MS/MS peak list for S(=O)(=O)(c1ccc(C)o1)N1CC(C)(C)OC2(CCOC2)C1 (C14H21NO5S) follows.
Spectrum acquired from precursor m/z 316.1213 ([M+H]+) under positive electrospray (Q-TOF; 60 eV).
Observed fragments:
<MZ>84.0812 97.0289 69.0342 82.0657 83.0495 101.0063 95.0496 81.0342 123.0796 91.0543</MZ>
<i>100 20 5 5 5 3 3 3 2 2</i>
CCS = 170.4
